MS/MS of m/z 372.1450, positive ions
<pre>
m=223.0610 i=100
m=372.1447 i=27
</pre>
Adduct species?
[M+H]+
Candidate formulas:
C20H21NO6 (+2.3 ppm), C18H26FNO2S2 (-3.2 ppm), C17H26Cl2F3N (-4.6 ppm), C14H22N5O5P (+5.0 ppm), C15H30ClNO3S2 (+5.8 ppm); 81 CHNOPSFCl formulas within 10 ppm
Based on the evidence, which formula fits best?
C20H21NO6
What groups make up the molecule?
carboxylic acid, amide, benzene ring
Proposed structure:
CCOc1cc(C(=O)NC2COc3ccccc3C2)ccc1OCC(=O)O
MS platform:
Bruker timsTOF Pro 2
CE:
20 eV
Collision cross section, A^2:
192.9
